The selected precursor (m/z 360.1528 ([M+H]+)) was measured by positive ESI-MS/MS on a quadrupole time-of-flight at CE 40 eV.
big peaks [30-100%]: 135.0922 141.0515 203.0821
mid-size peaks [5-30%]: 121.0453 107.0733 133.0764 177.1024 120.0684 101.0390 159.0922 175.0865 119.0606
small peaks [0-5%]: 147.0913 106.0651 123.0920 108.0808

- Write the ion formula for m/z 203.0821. C11H11N2O2+
- What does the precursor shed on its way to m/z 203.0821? C8H9F2N
- Provide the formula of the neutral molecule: C19H19F2N3O2
- Rings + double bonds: 11
- Give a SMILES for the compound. CN1CCC(=O)Nc2cc(C(=O)NCCc3c(F)cccc3F)ccc21
